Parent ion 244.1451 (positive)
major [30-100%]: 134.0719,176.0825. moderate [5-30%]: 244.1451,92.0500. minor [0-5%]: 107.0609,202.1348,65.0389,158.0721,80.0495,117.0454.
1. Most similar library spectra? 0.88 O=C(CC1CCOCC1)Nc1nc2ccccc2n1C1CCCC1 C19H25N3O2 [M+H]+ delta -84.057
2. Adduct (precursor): [M+H]+
3. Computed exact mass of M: 243.1372
4. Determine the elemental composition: C14H17N3O
5. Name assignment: N-(1-cyclopentyl-1H-1,3-benzodiazol-2-yl)acetamide
6. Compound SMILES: C1CCC(n2c(NC(C)=O)nc3ccccc32)C1
7. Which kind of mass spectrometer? Bruker timsTOF Pro 2
8. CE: 20/40/60 eV combined
9. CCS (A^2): 155.6
